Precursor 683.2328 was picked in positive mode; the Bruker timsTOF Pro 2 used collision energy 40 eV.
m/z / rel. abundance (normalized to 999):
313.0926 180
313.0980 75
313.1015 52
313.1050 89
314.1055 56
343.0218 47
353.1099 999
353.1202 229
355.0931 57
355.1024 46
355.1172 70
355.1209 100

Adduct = [2M+Na]+
Neutral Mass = 330.1214
Formula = C15H20F2N2O2S
Precursor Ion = C30H40F4N4NaO4S2+
